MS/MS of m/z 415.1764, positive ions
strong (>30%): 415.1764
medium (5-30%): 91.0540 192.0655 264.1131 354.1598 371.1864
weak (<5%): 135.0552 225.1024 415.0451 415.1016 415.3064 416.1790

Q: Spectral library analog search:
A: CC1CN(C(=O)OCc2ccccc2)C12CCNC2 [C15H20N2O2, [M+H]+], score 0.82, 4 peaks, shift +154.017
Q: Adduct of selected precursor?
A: [M+H]+
Q: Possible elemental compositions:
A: C24H22N4O3 (-0.2 ppm), C15H24FN8O3P (-0.4 ppm), C11H24ClF5N8O (+2.3 ppm); 73 CHNOPSFCl formulas within 5 ppm
Q: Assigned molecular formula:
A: C24H22N4O3
Q: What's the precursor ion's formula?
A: C24H23N4O3+
Q: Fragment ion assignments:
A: 371.1864 C23H23N4O+, 264.1131 C16H14N3O+, 192.0655 C10H10NO3+, 91.0540 C7H7+
Q: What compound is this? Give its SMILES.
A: CC(NC(=O)OCc1ccccc1)c1ccc(C(=O)Nc2ccnc3[nH]ccc23)cc1
Q: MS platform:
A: Orbitrap ID-X
Q: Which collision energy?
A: NCE 20
